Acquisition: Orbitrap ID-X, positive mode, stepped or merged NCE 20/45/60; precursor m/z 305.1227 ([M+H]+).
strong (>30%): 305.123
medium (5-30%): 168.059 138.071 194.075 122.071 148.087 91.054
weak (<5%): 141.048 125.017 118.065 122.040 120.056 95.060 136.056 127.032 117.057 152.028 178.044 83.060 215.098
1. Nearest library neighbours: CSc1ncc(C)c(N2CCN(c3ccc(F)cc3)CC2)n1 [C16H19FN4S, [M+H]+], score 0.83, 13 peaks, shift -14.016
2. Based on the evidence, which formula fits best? C15H17FN4S
3. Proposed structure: CSc1nccc(N2CCN(c3ccccc3F)CC2)n1
4. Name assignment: 4-[4-(2-fluorophenyl)piperazin-1-yl]-2-(methylsulfanyl)pyrimidine
